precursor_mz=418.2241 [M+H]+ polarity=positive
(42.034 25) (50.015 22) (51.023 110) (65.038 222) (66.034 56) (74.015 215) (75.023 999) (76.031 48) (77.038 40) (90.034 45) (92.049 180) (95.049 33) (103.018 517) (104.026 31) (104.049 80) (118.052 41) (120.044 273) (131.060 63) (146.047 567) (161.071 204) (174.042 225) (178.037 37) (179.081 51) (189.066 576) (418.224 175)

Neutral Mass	417.2165
Formula	C24H27N5O2
Precursor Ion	C24H28N5O2+
Fragments	189.066 C10H9N2O2+; 174.042 C9H6N2O2+; 161.071 C9H9N2O+; 146.047 C8H6N2O+; 131.060 C8H7N2+; 118.052 C7H6N2+; 77.038 C6H5+; 66.034 C4H4N+
Groups	amide; methoxy; benzene ring; imidazole; pyrazole
Smiles	COc1c2ccc(C(=O)N3CC(n4c(C(C)(C)C)nc5ccccc54)C3)cc2nn1C
Instrument	Orbitrap ID-X, MSn scans merged into one pseudo-MS2
Collision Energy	merged NCE 20/30/40/45/60
